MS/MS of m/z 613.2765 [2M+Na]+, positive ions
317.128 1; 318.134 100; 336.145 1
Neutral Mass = 295.1433
Formula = C16H17N5O
Rdbe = 11
Instrument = Bruker timsTOF Pro 2
Collision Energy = 40 eV
Ccs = 229.8
